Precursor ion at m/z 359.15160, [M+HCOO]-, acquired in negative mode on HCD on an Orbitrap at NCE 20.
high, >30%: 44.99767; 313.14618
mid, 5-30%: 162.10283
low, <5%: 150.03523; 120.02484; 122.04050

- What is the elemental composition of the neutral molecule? C17H19FN4O
- 2D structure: O=C(NCc1ccc(F)cc1)N1CCn2nc(C3CC3)cc2C1
